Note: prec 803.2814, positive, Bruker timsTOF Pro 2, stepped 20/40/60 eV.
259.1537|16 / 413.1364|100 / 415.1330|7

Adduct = [2M+Na]+
Formula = C19H23ClN4O3
